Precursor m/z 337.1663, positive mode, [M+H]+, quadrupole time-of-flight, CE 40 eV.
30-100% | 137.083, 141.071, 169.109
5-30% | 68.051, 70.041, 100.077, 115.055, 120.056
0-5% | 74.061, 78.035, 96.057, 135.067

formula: C19H20N4O2
smiles: COC1CC(c2ncn[nH]2)N(C(=O)Cc2ccc3ccccc3c2)C1
